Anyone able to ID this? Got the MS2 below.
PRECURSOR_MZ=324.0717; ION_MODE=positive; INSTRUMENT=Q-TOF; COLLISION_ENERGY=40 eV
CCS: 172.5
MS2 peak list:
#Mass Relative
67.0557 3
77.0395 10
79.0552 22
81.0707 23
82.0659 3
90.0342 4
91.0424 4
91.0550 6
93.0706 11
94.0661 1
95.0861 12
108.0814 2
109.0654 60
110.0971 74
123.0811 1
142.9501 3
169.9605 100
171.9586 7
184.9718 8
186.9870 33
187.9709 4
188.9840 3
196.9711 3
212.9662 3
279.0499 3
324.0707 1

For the [M+H]+ case the neutral comes to 324.0717 - 1.0073 = 323.0644 Da.
Elemental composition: C14H18BrN3O, +3.4 ppm, RDBE 7.
With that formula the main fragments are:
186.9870 C6H8BrN2+, loss of C8H11NO
169.9605 C6H5BrN+, loss of C8H14N2O
110.0971 C7H12N+, loss of C7H7BrN2O
109.0654 C7H9O+, loss of C7H10BrN3
81.0707 C6H9+, loss of C8H10BrN3O
Fragments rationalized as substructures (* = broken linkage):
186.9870 *NCc1ccc(Br)cn1
169.9605 *Cc1ccc(Br)cn1
110.0971 *C1NCC12CCCC2
81.0707 *CC1(*)CCCC1
Compound: N-[(5-bromopyridin-2-yl)methyl]-2-azaspiro[3.4]octane-1-carboxamide. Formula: C14H18BrN3O. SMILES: O=C(NCc1ccc(Br)cn1)C1NCC12CCCC2.
